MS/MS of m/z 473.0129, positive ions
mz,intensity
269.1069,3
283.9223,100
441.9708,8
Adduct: [M+H]+
Formula: C19H14BrClN6O2
Precursor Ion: C19H15BrClN6O2+
Neutral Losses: CH5N (methylamine) to 441.9708
Smiles: CNC(=O)c1cc(C#N)cc(C)c1NC(=O)c1cc(Br)nn1-c1ncccc1Cl
Name: Cyantraniliprole
Instrument: Orbitrap ID-X
Collision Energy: NCE 15%
